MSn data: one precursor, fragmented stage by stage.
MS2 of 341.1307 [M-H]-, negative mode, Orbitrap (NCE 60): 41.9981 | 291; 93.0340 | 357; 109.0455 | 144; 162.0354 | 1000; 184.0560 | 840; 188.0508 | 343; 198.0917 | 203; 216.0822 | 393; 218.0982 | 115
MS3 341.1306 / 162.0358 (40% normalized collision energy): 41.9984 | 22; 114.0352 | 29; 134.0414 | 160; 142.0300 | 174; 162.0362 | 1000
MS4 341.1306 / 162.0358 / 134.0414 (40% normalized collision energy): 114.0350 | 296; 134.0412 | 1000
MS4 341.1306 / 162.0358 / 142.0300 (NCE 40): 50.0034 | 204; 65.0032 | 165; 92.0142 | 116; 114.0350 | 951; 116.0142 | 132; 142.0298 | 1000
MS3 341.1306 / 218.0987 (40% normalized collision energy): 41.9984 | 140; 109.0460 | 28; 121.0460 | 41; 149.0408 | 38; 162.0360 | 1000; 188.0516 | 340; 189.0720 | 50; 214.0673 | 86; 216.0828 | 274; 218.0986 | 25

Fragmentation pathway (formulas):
C19H18FN2O3-, minus C10H13NO2 gives C9H5FNO-, minus CO gives C8H5FN-
C19H18FN2O3-, minus C10H13NO2 gives C9H5FNO-, minus FH gives C9H4NO-
C19H18FN2O3-, minus C6H5NO2 gives C13H13FNO-
Which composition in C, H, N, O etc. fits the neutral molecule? C19H19FN2O3
Suggested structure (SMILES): O=C(O)c1cccc(C(=O)N2CCCCC2Cc2ccc(F)cc2)n1
